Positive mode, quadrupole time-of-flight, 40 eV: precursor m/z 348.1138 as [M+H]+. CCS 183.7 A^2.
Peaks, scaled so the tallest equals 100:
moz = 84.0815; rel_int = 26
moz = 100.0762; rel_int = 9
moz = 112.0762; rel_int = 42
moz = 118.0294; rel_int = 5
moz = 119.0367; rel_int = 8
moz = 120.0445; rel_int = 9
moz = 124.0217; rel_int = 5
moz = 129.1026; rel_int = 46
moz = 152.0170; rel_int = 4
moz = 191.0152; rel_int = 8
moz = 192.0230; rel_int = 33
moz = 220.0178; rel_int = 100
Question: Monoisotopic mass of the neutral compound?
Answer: 347.1052
Question: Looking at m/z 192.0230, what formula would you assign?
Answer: C8H6N3OS+
Question: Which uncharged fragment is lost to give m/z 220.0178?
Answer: C6H12N2O
Question: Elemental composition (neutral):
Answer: C15H17N5O3S
Question: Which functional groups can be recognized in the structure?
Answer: amide, urea, piperidine, furan
Question: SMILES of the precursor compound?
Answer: NC(=O)C1CCCN(C(=O)Nc2nnc(C=Cc3ccco3)s2)C1
